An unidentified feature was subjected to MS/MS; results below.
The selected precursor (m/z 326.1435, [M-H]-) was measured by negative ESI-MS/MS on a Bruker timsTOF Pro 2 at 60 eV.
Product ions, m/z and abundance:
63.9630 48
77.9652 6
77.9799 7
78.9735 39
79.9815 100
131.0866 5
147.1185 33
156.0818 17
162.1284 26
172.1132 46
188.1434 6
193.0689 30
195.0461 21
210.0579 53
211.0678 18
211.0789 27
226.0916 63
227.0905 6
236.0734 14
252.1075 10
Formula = C16H25NO4S
Smiles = Cc1ccc(C(C)(C)C)cc1S(=O)(=O)NC1CC(O)C(O)C1
Name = 5-tert-butyl-N-[(3R,4S)-3,4-dihydroxycyclopentyl]-2-methylbenzene-1-sulfonamide
